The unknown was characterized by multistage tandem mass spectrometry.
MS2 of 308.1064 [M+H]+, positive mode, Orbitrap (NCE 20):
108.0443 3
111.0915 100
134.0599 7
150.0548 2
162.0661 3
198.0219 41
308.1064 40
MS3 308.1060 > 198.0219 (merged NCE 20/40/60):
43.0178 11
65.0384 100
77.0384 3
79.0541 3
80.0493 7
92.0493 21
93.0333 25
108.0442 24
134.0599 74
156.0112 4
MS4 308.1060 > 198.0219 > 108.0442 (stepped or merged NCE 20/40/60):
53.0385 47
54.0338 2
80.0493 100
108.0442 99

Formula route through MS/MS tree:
C14H18N3O3S+ -(C6H10N2)-> C8H8NO3S+
1. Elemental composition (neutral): C14H17N3O3S
2. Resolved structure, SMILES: CCc1nc(C)cn1S(=O)(=O)c1ccc(NC(C)=O)cc1
